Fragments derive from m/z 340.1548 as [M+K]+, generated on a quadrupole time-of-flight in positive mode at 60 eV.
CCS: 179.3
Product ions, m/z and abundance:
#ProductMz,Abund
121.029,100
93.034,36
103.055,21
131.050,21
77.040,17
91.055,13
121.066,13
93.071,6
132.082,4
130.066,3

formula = C16H23N5O
smiles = OCC1CCCCN(Cc2cn(Cc3cccnc3)nn2)C1
